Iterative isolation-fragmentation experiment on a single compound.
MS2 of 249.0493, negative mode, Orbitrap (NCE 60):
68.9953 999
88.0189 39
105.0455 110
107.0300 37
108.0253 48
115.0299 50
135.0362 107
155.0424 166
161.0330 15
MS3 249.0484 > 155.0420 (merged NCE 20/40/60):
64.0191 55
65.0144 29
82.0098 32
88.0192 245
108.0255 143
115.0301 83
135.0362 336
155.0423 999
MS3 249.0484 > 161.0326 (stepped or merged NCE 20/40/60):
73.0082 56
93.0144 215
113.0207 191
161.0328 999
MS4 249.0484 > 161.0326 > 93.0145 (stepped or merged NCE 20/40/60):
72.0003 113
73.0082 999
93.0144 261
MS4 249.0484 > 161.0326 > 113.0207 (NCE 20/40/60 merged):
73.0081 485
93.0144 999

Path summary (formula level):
C9H8F3N2O3- -(C2H3FO3)-> C7H5F2N2-
C9H8F3N2O3- -(C3H4O3)-> C6H4F3N2- -(FHN2)-> C6H3F2-
1. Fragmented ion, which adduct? [M-H]-
2. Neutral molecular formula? C9H9F3N2O3
3. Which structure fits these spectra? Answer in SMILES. O=C(O)Cn1nc(C(F)(F)F)c2c1CCOC2
